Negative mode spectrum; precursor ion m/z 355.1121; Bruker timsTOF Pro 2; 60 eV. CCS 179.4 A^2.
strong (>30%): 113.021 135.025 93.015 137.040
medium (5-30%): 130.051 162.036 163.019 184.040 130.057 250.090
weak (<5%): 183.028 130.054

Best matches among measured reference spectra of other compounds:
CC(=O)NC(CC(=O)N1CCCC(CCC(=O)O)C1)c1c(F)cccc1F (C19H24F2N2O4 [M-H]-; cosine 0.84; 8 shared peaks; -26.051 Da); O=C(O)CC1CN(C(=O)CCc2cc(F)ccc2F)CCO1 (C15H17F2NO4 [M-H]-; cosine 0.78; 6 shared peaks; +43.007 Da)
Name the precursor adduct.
[M-H]-
Q: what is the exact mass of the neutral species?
356.1184
Possible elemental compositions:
C17H22FO5P (+1.4 ppm), C16H18F2N2O5 (+2.8 ppm), C14H23F3N2OS2 (-2.8 ppm), C19H20F4S (-7.9 ppm), C16H24N2O3S2 (-9.7 ppm); 97 CHNOPSFCl formulas within 10 ppm
Formula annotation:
C16H18F2N2O5
SMILES:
CC(=O)NC(CC(=O)N1CCOCC1C(=O)O)c1c(F)cccc1F
Identify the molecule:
4-[3-(2,6-difluorophenyl)-3-acetamidopropanoyl]morpholine-3-carboxylic acid
